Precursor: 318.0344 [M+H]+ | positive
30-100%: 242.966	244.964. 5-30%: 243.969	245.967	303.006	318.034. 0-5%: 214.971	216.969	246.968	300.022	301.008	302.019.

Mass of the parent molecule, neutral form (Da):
317.0263
What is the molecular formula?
C12H16BrNO4
Fragment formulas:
301.008 C12H14BrO4+; 300.022 C12H15BrNO3+; 242.966 C9H8BrO3+
Propose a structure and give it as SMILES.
COc1cc(C(=O)NCCCO)cc(OC)c1Br
Putative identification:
4-bromo-N-(3-hydroxypropyl)-3,5-dimethoxybenzamide
Instrument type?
Bruker timsTOF Pro 2
CE:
20 eV
Collision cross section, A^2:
166.3
